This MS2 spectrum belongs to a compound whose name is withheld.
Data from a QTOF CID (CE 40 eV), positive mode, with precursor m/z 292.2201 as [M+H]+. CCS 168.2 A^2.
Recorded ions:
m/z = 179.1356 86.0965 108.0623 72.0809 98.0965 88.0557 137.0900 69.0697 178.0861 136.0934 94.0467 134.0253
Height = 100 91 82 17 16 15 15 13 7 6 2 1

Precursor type [M+H]+; M(neutral) = 292.2201 - 1.0073 = 291.2128 Da.
The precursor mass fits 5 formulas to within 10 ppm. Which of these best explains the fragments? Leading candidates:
C9H25N9O2 -1.0 ppm, 71%
C14H27F2N3O +2.1 ppm, 98%
C17H26FN3 +6.0 ppm, 42%
Second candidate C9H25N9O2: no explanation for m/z 88.0557. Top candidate C14H27F2N3O: C4H7FN+.
Fragment-based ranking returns C14H27F2N3O; error = +2.1 ppm, RDBE = 2.
Annotated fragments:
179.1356 C8H17F2N2+, loss of C6H11NO
108.0623 C4H8F2N+, loss of C10H20N2O
98.0965 C6H12N+, loss of C8H16F2N2O
86.0965 C5H12N+, loss of C9H16F2N2O; leucine/isoleucine immonium
72.0809 C4H10N+, loss of C10H18F2N2O; valine immonium
Parts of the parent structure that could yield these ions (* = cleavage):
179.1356 *N1CCN(CC(F)F)C(CC)C1
108.0623 *CCN(*)CC(F)F
86.0965 *C(N)C(C)CC
Taken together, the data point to CCC(C)C(N)C(=O)N1CCN(CC(F)F)C(CC)C1 (C14H27F2N3O).
